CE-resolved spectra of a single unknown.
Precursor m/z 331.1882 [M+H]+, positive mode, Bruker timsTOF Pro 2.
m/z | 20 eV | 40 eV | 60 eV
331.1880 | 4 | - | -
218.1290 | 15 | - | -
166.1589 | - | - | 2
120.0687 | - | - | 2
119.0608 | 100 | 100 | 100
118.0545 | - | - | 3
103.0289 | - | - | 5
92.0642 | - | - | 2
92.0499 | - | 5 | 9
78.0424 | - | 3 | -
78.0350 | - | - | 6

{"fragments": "218.1290 C12H16N3O+, 119.0608 C7H7N2+", "formula": "C16H22N6O2", "smiles": "C1(c2n[nH]c(=O)n2CC)CC(OC)CN1Cc1cc(C#N)n(C)c1"}
